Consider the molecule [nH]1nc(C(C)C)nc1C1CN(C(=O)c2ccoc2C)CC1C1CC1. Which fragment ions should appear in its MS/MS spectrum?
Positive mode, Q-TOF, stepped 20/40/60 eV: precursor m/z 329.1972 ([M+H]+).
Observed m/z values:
**ABUNDANT (30-100%)** 109.029, 329.198
**LESS ABUNDANT (5-30%)** 221.177, 247.156
**LOW ABUNDANCE (0-5%)** 192.150
